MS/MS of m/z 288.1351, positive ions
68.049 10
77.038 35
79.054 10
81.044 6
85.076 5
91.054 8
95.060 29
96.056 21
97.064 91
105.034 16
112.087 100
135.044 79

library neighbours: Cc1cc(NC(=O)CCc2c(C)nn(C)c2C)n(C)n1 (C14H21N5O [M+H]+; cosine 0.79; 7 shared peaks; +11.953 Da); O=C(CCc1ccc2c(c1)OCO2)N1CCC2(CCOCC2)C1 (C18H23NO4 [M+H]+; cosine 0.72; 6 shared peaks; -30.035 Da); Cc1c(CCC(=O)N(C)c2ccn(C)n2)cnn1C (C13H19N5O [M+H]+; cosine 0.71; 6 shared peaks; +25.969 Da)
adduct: [M+H]+
candidate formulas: C9H23Cl2N5O (-0.5 ppm), C8H17N9OS (+0.5 ppm), C7H19ClFN7O2 (+1.9 ppm), C12H24ClF2NS (-2.7 ppm), C15H17N3O3 (+2.9 ppm); 28 CHNOPSFCl formulas within 10 ppm
formula: C15H17N3O3
fragments: 135.044 C8H7O2+; 112.087 C5H10N3+; 105.034 C7H5O+; 96.056 C4H6N3+; 95.060 C5H7N2+; 91.054 C7H7+; 79.054 C6H7+; 77.038 C6H5+
diagnostic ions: 135.044 = methylenedioxybenzyl or methoxybenzoyl, 91.054 = benzyl/tropylium, 77.038 = phenyl
smiles: Cc1cc(NC(=O)CCc2ccc3c(c2)OCO3)n(C)n1
name: 3-(1,3-dioxaindan-5-yl)-N-(1,3-dimethyl-1H-pyrazol-5-yl)propanamide
instrument: Bruker timsTOF Pro 2
collision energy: 60 eV
ccs: 163.7
